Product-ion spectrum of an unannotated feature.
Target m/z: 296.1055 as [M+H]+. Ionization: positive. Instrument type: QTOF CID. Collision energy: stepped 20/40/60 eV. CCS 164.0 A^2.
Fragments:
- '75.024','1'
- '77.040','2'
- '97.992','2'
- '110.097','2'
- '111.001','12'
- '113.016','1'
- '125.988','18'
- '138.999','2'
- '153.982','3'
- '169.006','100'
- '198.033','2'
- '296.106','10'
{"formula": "C15H18ClNO3", "groups": "amide; methoxy; benzene ring; aryl chloride", "smiles": "COc1cc(Cl)ccc1C(=O)N1CCC12CCCOC2", "name": "1-(4-chloro-2-methoxybenzoyl)-6-oxa-1-azaspiro[3.5]nonane"}
